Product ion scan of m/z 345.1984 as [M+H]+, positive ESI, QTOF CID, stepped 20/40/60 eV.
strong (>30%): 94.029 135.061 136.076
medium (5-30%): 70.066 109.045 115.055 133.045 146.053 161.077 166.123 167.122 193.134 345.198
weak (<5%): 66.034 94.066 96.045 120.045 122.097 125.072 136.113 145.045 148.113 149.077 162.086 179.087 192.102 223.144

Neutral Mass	344.1900
Precursor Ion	C20H26FN2O2+
Fragments	136.076 C8H10NO+, 135.061 C9H8F+, 94.029 C5H4NO+
Diagnostic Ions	109.045 = fluorobenzyl
Formula	C20H25FN2O2
Rdbe	9
Smiles	CC(C)n1cccc1C(=O)N(C)C1CCOC(c2ccc(F)cc2)C1
